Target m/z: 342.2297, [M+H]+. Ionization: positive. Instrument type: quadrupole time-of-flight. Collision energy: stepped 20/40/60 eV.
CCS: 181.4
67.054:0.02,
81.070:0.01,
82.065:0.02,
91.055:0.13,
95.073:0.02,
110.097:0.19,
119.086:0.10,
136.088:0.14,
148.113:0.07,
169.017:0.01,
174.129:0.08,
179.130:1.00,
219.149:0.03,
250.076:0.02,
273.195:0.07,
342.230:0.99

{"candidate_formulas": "C16H28FN5O2 (-0.8 ppm), C19H27N5O (+2.5 ppm), C11H31N7O3S (+4.4 ppm), C16H33F2NO2S (+7.1 ppm), C12H32N5O4P (+9.5 ppm); 17 CHNOPSFCl formulas within 10 ppm", "formula": "C19H27N5O", "diagnostic_ions": "91.055 = benzyl/tropylium", "smiles": "c1ncnn1CC1CCCN(CC(=O)NCCc2ccccc2C)C1", "name": "N-[2-(2-methylphenyl)ethyl]-2-{3-[(1H-1,2,4-triazol-1-yl)methyl]piperidin-1-yl}acetamide"}
